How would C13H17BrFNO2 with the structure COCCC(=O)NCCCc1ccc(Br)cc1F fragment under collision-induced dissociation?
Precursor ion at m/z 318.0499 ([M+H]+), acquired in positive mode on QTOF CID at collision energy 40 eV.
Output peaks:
# M/Z, intensity
135.062, 28
136.069, 63
186.956, 1000
214.987, 35
232.014, 97
